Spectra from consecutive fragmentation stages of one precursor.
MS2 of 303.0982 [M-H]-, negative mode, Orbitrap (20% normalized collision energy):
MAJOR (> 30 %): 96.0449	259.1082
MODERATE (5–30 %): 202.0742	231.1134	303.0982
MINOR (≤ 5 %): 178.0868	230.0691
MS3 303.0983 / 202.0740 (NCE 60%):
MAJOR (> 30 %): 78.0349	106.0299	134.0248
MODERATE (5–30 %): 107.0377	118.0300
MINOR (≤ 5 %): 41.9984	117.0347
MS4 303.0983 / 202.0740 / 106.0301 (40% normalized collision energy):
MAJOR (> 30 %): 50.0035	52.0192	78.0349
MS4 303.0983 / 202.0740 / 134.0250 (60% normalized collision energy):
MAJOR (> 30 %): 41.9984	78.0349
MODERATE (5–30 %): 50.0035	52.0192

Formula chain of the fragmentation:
C15H15N2O5-, minus C4H5O3 gives C11H10N2O2-, minus C5H6NO gives C6H4NO-
C15H15N2O5-, minus C4H5O3 gives C11H10N2O2-, minus C4H6N gives C7H4NO2-
FORMULA: C15H16N2O5
SMILES: c1cc(NC(=O)CCc2ocnc2C(=O)O)ccc1OCC
